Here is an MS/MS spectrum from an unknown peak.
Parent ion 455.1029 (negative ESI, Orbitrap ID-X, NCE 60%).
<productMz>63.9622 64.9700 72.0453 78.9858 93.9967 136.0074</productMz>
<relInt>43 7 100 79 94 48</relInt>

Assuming [M+Cl]-, what neutral mass results? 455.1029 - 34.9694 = 420.1335 Da.
Formula: C18H23F3N2O4S, +1.0 ppm, RDBE 7 (one of 104 candidates at 5 ppm).
So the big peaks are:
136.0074 C3H6NO3S-, loss of C15H17ClF3NO
93.9967 CH4NO2S-, loss of C17H19ClF3NO2
78.9858 CH3O2S-, loss of C17H20ClF3N2O2
72.0453 C3H6NO-, loss of C15H17ClF3NO3S
64.9700 HO2S-, loss of C18H22ClF3N2O2
63.9622 O2S-, loss of C18H23ClF3N2O2
Substructures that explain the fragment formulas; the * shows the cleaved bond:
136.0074 *S(=O)(=O)CC(=O)NC
78.9858 *CS(*)(=O)=O
72.0453 *CC(=O)NC
Answer: C18H23F3N2O4S, CNC(=O)CS(=O)(=O)C1CCN(C(=O)CCc2ccc(C(F)(F)F)cc2)CC1
